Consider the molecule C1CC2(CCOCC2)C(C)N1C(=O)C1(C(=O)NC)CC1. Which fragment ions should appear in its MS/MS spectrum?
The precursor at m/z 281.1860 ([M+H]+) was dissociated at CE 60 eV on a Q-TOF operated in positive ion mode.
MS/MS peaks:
abundant: [69.035 [C4H5O+]; 77.040 [C6H5+]; 79.054 [C6H7+]; 91.055 [C7H7+]; 95.086 [C7H11+]; 105.071 [C8H9+]]
less abundant: [80.050 [C5H6N+]; 81.072 [C6H9+]; 93.058 [C6H7N+]; 94.066 [C6H8N+]; 104.058; 108.081 [C7H10N+]; 110.096 [C7H12N+]; 124.113 [C8H14N+]; 152.108 [C9H14NO+]; 154.121]
Collision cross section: 166.4
